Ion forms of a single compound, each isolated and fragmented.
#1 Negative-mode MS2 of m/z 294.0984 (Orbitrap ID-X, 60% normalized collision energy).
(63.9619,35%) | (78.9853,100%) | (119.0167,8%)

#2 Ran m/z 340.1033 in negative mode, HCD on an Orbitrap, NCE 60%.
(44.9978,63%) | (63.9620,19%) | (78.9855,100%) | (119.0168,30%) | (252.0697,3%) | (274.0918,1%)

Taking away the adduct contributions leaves 295.1057 from 294.0984 as [M-H]-, 295.1051 from 340.1033 as [M+HCOO]-.
Chemical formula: C12H19F2NO3S
What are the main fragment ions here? from the [M+HCOO]- precursor, 119.0168 C4H7O2S-; 78.9855 CH3O2S-; 63.9620 O2S-
Canonical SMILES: C1CC(C(=O)NCC2(S(C)(=O)=O)CC2)CC(F)(F)C1
